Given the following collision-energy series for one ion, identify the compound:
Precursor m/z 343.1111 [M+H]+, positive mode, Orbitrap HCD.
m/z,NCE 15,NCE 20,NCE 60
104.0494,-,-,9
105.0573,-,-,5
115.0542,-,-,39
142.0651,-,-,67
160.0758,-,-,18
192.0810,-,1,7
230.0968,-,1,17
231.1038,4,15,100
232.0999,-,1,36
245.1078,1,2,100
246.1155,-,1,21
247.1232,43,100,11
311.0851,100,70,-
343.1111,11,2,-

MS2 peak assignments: 311.0851 C17H15N2O2S+; 142.0651 C10H8N+
Formula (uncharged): C18H18N2O3S
What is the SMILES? COCc1ccccc1NS(=O)(=O)c1cccc2cc(C)cnc12
